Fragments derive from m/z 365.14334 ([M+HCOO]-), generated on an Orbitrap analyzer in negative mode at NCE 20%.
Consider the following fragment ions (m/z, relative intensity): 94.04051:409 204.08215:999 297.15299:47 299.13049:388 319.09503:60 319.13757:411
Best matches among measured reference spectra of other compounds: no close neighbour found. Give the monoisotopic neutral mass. 320.1449. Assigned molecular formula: C16H18F2N4O. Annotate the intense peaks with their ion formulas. 319.13757 C16H17F2N4O-, 299.13049 C16H16FN4O-, 94.04051 C4H4N3-. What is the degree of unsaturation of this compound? 9. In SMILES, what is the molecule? CC(NC(=O)C1(c2ccc(F)cc2F)CCCC1)c1ncn[nH]1.
